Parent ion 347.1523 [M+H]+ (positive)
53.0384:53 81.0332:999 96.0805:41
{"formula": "C19H23ClN2O2", "fragments": "96.0805 C6H10N+, 81.0332 C5H5O+, 53.0384 C4H5+", "groups": "amide; tertiary amine; benzene ring; piperidine; furan; aryl chloride", "smiles": "C1CN(Cc2ccco2)CCC1CNC(=O)Cc1ccc(Cl)cc1", "instrument": "Orbitrap ID-X", "collision_energy": "NCE 45"}
